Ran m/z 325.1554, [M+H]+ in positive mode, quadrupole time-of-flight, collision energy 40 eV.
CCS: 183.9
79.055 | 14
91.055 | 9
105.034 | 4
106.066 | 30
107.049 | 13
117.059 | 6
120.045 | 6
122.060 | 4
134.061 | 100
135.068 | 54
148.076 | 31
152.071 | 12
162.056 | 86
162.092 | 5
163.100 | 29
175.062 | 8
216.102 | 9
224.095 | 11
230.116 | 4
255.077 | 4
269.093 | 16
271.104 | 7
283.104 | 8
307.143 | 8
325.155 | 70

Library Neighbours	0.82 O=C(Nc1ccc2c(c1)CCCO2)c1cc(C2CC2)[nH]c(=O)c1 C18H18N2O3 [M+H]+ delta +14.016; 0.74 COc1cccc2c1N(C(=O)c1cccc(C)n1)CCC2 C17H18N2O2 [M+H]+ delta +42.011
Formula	C19H20N2O3
Smiles	CC1(C)Cc2cc(NC(=O)c3cc(C4CC4)[nH]c(=O)c3)ccc2O1
